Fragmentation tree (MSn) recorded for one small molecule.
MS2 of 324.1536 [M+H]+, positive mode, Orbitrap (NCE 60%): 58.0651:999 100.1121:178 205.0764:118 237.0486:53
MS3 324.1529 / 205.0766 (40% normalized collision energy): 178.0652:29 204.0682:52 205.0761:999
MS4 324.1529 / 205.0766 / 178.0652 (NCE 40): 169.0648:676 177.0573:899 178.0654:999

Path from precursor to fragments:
C19H22N3S+, minus C5H13NS gives C14H9N2+, minus CHN gives C13H8N+
{"formula": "C19H21N3S", "class": "Benzothiazines / Phenothiazines", "smiles": "CC(CN(C)C)CN1c2ccccc2Sc2ccc(C#N)cc21", "name": "Cyamemazine"}
